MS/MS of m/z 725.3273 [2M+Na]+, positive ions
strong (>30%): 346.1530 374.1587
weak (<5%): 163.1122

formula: C19H21N5O2
rdbe: 12
smiles: COc1ccc(C(NC(=O)c2cccc(-n3cnnn3)c2)C(C)C)cc1
instrument: Bruker timsTOF Pro 2
collision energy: 40 eV
ccs: 252.8
